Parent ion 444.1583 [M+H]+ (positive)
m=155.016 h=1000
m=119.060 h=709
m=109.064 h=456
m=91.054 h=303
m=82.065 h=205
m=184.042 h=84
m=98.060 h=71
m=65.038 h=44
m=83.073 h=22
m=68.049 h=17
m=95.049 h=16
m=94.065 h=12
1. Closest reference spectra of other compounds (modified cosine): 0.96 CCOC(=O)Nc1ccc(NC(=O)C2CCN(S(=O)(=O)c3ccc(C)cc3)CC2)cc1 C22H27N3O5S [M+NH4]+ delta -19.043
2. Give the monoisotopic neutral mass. 443.1515
3. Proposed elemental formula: C22H25N3O5S
4. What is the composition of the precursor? C22H26N3O5S+
5. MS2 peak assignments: 155.016 C7H7O2S+, 119.060 C7H7N2+, 109.064 C7H9O+, 91.054 C7H7+, 82.065 C5H8N+
6. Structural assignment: COc1cccc(-c2noc(C3CCN(S(=O)(=O)c4ccc(C)cc4)CC3)n2)c1OC
7. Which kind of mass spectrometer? Orbitrap ID-X
8. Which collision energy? NCE 60%
